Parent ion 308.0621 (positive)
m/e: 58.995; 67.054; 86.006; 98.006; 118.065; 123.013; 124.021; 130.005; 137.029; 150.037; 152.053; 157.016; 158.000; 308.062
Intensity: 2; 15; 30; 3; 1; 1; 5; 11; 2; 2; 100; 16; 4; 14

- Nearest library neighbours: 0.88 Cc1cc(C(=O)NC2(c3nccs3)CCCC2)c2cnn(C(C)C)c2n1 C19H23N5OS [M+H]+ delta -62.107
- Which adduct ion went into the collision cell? [M+H]+
- What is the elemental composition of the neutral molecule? C14H14ClN3OS
- Peak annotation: 157.016 C6H6ClN2O+, 152.053 C8H10NS+, 124.021 C6H6NS+, 86.006 C3H4NS+, 67.054 C5H7+
- Annotation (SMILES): n1ccsc1C1(NC(=O)c2ncccc2Cl)CCCC1
- MS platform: Orbitrap ID-X
- CE: stepped or merged NCE 15/20/30/60
